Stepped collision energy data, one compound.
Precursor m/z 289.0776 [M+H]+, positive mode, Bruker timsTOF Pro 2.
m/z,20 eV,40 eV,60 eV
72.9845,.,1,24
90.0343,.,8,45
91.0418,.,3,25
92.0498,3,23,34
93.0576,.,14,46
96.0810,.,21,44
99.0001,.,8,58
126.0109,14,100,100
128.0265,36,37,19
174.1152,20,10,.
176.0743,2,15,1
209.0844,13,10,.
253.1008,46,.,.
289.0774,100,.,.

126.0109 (C6H5ClN+) becomes the base peak at high energy, while 289.0774 (C12H18ClN2O2S+) holds that role at low energy.
FORMULA	C12H17ClN2O2S
SMILES	CS(=O)(=O)C1CCCN(Cc2cnccc2Cl)C1
